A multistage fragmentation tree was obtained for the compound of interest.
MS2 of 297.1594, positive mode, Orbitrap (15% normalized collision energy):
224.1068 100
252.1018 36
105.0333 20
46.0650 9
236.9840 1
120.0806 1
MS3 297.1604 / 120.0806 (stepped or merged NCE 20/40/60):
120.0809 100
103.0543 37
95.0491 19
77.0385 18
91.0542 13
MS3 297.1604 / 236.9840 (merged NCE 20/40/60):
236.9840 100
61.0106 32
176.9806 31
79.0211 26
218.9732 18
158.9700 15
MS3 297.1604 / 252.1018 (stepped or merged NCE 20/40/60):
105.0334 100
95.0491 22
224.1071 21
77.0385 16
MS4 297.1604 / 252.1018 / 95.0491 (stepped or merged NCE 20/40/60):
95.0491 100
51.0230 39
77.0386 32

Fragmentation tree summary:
C18H21N2O2+, minus C10H11NO2 gives C8H10N+
C18H21N2O2+, minus C2H7N gives C16H14NO2+
adduct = [M+H]+
formula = C18H20N2O2
smiles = CCNC(=O)C(Cc1ccccc1)NC(=O)c1ccccc1
